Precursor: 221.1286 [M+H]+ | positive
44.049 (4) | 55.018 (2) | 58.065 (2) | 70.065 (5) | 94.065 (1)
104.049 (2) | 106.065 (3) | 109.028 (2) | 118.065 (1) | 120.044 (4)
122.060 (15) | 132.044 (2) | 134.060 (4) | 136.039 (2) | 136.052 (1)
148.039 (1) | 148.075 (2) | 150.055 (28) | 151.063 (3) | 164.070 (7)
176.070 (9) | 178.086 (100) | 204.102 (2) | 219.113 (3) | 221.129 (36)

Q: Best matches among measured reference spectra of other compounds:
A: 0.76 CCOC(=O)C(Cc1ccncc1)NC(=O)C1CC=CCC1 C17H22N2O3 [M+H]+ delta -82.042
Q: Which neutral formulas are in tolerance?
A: C12H16N2O2 (+0.7 ppm), C9H17FN2O3 (-4.5 ppm), C7H17ClN6 (+4.5 ppm)
Q: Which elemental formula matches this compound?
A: C12H16N2O2
Q: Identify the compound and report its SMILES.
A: c1cc2c(c(N3CCNCC3)c1)OCCO2
Q: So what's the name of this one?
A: Eltoprazine
Q: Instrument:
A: Orbitrap ID-X
Q: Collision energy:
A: NCE 45
